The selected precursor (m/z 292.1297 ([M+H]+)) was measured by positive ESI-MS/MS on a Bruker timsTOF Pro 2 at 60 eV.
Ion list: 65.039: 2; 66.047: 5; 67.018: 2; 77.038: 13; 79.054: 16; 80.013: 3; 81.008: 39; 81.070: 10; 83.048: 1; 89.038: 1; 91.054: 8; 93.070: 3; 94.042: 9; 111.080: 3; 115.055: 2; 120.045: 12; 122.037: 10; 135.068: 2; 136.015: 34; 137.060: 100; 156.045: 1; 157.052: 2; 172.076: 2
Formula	C14H17N3O4
Smiles	CCOC(=O)c1cc(NC(=O)c2oc(CC)cc2C)[nH]n1
